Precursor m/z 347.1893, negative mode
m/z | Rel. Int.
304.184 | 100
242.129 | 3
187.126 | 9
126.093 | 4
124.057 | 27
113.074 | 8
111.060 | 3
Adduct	[M-H]-
Formula	C18H25FN4O2
Fragments	304.184 C17H23FN3O-, 124.057 C7H7FN-, 113.074 C5H9N2O-
Groups	amide; aniline nitrogen; urea; benzene ring; piperidine; pyrrolidine; aryl fluoride
Smiles	C1C(NC(=O)C2CCCN2C(N)=O)CCCN1c1cc(C)ccc1F
Instrument	Bruker timsTOF Pro 2
Collision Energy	40 eV
Ccs	186.1
